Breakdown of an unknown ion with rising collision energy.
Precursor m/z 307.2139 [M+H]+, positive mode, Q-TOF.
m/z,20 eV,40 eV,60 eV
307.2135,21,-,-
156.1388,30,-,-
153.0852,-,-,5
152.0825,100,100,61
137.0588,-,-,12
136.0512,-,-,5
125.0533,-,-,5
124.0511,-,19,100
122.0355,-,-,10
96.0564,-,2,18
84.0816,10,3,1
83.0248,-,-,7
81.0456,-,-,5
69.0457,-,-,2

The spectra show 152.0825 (C7H10N3O+) as the strongest signal at low energy, with 124.0511 (C5H6N3O+) taking its place at high energy.
fragments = 156.1388 C9H18NO+, 152.0825 C7H10N3O+, 137.0588 C8H9O2+, 124.0511 C5H6N3O+, 122.0355 C5H4N3O+, 96.0564 C4H6N3+, 84.0816 C5H10N+
formula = C16H26N4O2
smiles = CCc1cc(NC(=O)N2CCC(OCC3CC3)CC2)n(C)n1
